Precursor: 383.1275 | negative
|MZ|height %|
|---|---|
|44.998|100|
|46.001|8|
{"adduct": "[M+Cl]-", "neutral_mass": "348.1586", "formula": "C20H20N4O2", "smiles": "O=C(NC1CC(Cn2cccn2)C1)c1ccc(Oc2cccnc2)cc1", "instrument": "Orbitrap ID-X", "collision_energy": "NCE 15"}
